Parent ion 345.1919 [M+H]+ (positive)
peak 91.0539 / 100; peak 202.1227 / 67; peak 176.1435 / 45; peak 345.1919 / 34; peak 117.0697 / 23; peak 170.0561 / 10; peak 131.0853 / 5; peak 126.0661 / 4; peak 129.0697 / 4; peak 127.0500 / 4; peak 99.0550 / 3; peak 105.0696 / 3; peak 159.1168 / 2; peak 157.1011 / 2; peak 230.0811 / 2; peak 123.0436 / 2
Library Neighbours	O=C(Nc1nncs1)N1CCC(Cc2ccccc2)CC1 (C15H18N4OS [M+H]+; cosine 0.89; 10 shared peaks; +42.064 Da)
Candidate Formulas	C16H26F2N4S (0.0 ppm), C18H24N4O3 (-0.6 ppm), C15H28ClF3N2O (+1.2 ppm), C17H28O7 (+3.3 ppm); 22 CHNOPSFCl formulas within 5 ppm
Formula	C18H24N4O3
Fragments	202.1227 C13H16NO+; 176.1435 C12H18N+; 170.0561 C6H8N3O3+; 117.0697 C9H9+; 91.0539 C7H7+
Diagnostic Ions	91.0539 = benzyl/tropylium
Smiles	O=C(NCCN1C(=O)CNC1=O)N1CCC(Cc2ccccc2)CC1
Instrument	Orbitrap ID-X
Collision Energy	merged NCE 15/20/30/60
